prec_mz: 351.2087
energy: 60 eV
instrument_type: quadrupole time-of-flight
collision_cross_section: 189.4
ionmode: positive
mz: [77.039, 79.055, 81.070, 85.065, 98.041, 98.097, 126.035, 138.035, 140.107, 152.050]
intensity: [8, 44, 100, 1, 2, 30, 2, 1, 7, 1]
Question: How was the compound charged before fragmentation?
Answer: [M+H]+
Question: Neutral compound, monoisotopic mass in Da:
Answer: 350.2006
Question: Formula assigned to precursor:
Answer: C19H28FN2O3+
Question: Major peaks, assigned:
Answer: 140.107 C8H14NO+, 98.097 C6H12N+, 81.070 C6H9+, 79.055 C6H7+, 77.039 C6H5+
Question: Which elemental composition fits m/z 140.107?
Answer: C8H14NO+
Question: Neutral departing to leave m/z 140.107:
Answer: C11H14FNO2
Question: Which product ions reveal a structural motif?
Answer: 77.039 = phenyl
Question: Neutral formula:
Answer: C19H27FN2O3
Question: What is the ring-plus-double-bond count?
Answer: 7
Question: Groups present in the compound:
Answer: amide, aniline nitrogen, benzene ring, aryl fluoride
Question: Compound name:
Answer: N-[4-({5-fluoro-2-[(oxolan-2-yl)methoxy]phenyl}amino)cyclohexyl]acetamide
Question: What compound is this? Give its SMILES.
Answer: CC(=O)NC1CCC(Nc2cc(F)ccc2OCC2CCCO2)CC1
